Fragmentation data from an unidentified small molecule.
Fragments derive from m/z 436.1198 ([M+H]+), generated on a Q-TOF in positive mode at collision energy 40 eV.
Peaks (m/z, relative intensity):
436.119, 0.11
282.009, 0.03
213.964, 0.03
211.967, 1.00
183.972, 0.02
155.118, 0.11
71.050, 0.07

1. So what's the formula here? C21H23Cl2N3O3
2. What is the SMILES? C1CC2(CCN1C(=O)c1c(-c3c(Cl)cccc3Cl)noc1CCC)CNC(=O)C2
